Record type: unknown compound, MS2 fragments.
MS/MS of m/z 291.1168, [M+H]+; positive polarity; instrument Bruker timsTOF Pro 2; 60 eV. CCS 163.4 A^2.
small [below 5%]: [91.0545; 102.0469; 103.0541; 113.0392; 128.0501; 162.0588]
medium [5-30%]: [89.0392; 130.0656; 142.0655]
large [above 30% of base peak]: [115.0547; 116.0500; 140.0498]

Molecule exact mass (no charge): 290.1089
Assign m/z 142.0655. C10H8N+
Formula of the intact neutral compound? C15H18N2O2S
Double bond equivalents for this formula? 8
Functional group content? sulfone, tertiary amine, benzene ring, pyridine
Resolved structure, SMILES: CC1CN(Cc2ccc3ccccc3n2)CCS1(=O)=O
Substance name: 2-methyl-4-[(quinolin-2-yl)methyl]-1lambda6-thiomorpholine-1,1-dione
